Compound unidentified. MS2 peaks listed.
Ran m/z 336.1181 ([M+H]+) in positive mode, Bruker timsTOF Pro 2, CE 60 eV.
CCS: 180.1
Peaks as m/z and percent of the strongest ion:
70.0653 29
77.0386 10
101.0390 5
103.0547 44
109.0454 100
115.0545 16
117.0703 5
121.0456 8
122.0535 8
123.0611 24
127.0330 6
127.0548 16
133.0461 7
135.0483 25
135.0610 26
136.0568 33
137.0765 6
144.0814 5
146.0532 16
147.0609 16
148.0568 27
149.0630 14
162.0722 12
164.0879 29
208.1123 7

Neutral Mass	335.1104
Precursor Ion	C16H19FN3O2S+
Fragments	136.0568 C8H7FN+, 109.0454 C7H6F+, 103.0547 C8H7+
Diagnostic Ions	109.0454 = fluorobenzyl
Formula	C16H18FN3O2S
Rdbe	9
Groups	amide, tertiary amine, benzene ring, morpholine, thiazole, aryl fluoride
Smiles	CC(C(=O)Nc1nccs1)N1CCOC(c2ccc(F)cc2)C1
